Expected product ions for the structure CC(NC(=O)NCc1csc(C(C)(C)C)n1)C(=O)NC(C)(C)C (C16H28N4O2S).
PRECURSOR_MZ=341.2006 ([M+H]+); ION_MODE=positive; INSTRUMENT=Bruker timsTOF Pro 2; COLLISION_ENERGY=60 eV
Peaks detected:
strong (>30%): 98.0064 [C4H4NS+] 154.0693 [C8H12NS+]
medium (5-30%): 70.9956 112.0219
weak (<5%): 70.0293 [C3H4NO+] 87.0554 [C3H7N2O+] 197.0754 [C9H13N2OS+]
